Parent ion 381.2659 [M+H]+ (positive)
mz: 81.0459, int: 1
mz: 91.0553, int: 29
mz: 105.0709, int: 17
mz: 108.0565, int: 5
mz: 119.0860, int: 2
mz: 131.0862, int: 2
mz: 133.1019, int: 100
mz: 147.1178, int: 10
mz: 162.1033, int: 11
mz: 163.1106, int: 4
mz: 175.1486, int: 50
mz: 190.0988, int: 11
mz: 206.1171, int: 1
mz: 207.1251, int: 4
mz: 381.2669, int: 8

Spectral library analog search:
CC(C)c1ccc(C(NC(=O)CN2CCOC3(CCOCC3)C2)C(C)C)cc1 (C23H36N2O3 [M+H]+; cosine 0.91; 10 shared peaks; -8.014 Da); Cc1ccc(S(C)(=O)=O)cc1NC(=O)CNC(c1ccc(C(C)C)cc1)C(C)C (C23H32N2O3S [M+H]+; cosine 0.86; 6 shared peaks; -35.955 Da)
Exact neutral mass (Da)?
380.2576
From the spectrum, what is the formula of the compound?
C23H32N4O
Formula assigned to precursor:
C23H33N4O+
Annotate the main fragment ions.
175.1486 C13H19+, 162.1033 C9H12N3+, 133.1019 C10H13+, 105.0709 C8H9+, 91.0553 C7H7+
What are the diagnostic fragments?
91.0553 = benzyl/tropylium
Rings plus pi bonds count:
10
Identify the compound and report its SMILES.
CC(C)c1ccc(C(NC(=O)C2CCN(c3cnccn3)CC2)C(C)C)cc1
Instrument:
Bruker timsTOF Pro 2
CE:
40 eV
Collision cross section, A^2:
190.1
